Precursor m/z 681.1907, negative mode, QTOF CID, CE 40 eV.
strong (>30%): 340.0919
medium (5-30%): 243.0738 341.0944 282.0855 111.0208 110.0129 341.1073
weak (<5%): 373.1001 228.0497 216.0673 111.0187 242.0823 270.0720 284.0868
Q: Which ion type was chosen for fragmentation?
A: [2M-H]-
Q: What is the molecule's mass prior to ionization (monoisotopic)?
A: 341.0987
Q: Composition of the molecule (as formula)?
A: C15H14F3N3O3
Q: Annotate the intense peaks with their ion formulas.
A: 340.0919 C15H13F3N3O3-
Q: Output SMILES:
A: CC(NC(=O)Cn1[nH]c(=O)ccc1=O)c1ccc(C(F)(F)F)cc1
